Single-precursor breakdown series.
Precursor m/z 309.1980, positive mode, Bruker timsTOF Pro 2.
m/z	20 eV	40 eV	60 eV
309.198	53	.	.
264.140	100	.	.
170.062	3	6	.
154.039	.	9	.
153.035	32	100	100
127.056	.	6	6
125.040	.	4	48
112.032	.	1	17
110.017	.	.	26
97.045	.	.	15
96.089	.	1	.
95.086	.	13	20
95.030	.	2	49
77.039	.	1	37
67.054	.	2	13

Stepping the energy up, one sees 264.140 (C15H19FNO2+) lose its lead to 153.035 (C8H6FO2+).
- PRECURSOR_TYPE: [M+H]+
- Formula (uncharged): C17H25FN2O2
- Structure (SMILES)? COc1ccc(C(=O)NCC2(N(C)C)CCCCC2)cc1F
